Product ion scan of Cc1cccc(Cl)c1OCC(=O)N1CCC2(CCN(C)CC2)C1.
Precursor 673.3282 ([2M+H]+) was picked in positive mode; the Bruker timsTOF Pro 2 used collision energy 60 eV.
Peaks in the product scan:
337.1685, 1.00
153.1392, 0.34
196.1569, 0.08
112.1127, 0.05
301.1911, 0.04
137.0847, 0.03
109.0900, 0.02
181.1335, 0.02
